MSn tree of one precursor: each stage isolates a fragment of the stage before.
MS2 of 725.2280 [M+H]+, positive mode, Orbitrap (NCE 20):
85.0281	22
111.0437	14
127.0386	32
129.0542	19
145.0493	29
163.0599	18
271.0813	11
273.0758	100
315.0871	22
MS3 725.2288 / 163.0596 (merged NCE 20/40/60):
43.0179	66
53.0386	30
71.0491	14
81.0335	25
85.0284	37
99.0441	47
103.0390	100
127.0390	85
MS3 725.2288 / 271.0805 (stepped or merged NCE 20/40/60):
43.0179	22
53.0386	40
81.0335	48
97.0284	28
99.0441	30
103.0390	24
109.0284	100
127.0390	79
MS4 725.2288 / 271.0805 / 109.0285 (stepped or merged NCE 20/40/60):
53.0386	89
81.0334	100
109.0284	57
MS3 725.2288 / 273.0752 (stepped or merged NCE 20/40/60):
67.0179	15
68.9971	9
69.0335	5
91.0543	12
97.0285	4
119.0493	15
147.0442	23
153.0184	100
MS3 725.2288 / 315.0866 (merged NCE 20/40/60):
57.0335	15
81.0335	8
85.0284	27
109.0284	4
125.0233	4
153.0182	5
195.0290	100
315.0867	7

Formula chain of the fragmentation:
C33H41O18+, minus C27H30O13 gives C6H11O5+
C33H41O18+, minus C21H26O11 gives C12H15O7+, minus C6H10O5 gives C6H5O2+
C33H41O18+, minus C18H28O13 gives C15H13O5+
C33H41O18+, minus C16H26O12 gives C17H15O6+
What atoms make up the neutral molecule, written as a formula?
C33H40O18
Chemical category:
Phenylpropanoids and polyketides > Flavonoids > Flavonoid glycosides
SMILES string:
CC1OC(OC2C(Oc3cc(O)c4c(c3)OC(c3ccc(O)cc3)CC4=O)OC(COC(=O)CC(C)(O)CC(=O)O)C(O)C2O)C(O)C(O)C1O
What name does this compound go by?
Melitidin
Biological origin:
Citrus reticulata, Citrus deliciosa
